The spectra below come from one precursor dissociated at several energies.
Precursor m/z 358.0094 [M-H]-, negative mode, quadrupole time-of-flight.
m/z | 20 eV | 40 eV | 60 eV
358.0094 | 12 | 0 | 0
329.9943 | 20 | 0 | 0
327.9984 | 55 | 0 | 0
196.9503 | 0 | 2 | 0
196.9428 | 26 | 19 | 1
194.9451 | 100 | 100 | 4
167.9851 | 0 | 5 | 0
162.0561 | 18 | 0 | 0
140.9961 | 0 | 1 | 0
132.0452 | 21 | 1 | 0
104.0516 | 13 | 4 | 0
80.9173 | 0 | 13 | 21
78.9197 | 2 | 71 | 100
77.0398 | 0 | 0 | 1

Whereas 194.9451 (C8H4BrO-) is the most intense fragment under gentle conditions, 78.9197 (Br-) prevails under harsh ones.
1. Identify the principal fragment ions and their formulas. 327.9984 C16H11BrNO2-, 194.9451 C8H4BrO-, 162.0561 C9H8NO2-, 132.0452 C8H6NO-, 104.0516 C7H6N-, 78.9197 Br-
2. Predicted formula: C17H14BrNO3
3. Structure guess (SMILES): O=C(NC(CO)c1ccccc1)c1cc2cc(Br)ccc2o1
